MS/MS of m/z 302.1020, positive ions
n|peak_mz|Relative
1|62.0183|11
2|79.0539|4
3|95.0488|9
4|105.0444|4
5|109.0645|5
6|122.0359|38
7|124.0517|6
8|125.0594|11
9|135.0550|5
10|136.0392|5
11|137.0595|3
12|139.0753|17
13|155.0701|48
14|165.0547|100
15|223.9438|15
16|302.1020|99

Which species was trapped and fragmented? [M+H]+. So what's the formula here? C16H15NO5. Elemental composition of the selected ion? C16H16NO5+. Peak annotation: 165.0547 C9H9O3+, 139.0753 C8H11O2+, 136.0392 C7H6NO2+, 125.0594 C7H9O2+, 124.0517 C7H8O2+, 122.0359 C7H6O2+, 109.0645 C7H9O+, 95.0488 C6H7O+. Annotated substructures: amide; methoxy; benzene ring. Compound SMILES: COc1cc(OC)cc(C(=O)Nc2ccc3c(c2)OCO3)c1. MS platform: Orbitrap ID-X. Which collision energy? merged NCE 20/30/60.
